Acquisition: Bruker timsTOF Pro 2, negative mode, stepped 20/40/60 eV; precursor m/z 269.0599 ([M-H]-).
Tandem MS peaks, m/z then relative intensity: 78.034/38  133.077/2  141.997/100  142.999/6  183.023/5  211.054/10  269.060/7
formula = C11H14N2O4S
smiles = O=C(O)CN(C1CCC1)S(=O)(=O)c1cccnc1
